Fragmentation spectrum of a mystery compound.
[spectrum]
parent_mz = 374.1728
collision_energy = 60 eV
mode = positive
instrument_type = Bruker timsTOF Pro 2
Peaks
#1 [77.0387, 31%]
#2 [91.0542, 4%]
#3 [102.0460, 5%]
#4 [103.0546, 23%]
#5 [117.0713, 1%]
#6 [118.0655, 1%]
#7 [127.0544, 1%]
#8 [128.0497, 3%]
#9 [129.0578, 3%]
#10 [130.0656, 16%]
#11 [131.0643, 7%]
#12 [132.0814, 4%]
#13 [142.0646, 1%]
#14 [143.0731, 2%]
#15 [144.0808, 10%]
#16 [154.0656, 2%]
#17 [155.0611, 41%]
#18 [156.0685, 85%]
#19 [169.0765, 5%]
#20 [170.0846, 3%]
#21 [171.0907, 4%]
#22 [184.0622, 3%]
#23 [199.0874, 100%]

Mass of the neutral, [M+H]+ basis: 374.1728 - 1.0073 = 373.1655 Da
Of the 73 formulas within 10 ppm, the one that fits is C20H19N7O (+1.1 ppm, RDBE 15).
Identify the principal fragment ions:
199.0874 C12H11N2O+, loss of C8H9N5
171.0907 C11H11N2+, loss of C9H9N5O
169.0765 C11H9N2+, loss of C9H11N5O
156.0685 C10H8N2+, loss of C10H12N5O
155.0611 C10H7N2+, loss of C10H13N5O
91.0542 C7H7+, loss of C13H13N7O; benzyl/tropylium
77.0387 C6H5+, loss of C14H15N7O; phenyl
So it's Cc1ccc(-n2nc(C(=O)NC(c3ccccc3)c3nnn[nH]3)cc2C)cc1, which fits C20H19N7O.
